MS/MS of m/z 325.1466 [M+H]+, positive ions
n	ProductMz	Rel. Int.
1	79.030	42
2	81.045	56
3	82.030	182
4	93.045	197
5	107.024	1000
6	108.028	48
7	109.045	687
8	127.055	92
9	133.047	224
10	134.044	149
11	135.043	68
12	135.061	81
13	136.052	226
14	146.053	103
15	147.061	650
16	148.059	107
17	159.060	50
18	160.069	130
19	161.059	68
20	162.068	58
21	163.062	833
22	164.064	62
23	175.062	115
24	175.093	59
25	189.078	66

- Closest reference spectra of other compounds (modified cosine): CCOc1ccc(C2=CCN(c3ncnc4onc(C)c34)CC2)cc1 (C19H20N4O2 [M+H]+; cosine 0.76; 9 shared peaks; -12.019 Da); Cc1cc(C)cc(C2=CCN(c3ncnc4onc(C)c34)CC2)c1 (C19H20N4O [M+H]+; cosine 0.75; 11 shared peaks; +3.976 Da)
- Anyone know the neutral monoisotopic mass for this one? 324.1386
- Based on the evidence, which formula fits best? C18H17FN4O
- Fragmentation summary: 175.062 C8H7N4O+, 163.062 C7H7N4O+, 160.069 C11H9F+, 147.061 C10H8F+, 146.053 C10H7F+, 136.052 C6H6N3O+, 133.047 C9H6F+, 109.045 C7H6F+
- What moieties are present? benzene ring; pyrimidine; aryl fluoride
- Output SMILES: Cc1noc2ncnc(N3CC4(CCC4)C3c3ccc(F)cc3)c12
- Annotated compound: 1-(4-fluorophenyl)-2-{3-methyl-[1,2]oxazolo[5,4-d]pyrimidin-4-yl}-2-azaspiro[3.3]heptane
- Instrument: Bruker timsTOF Pro 2
- Which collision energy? 40 eV
- CCS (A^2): 174.6
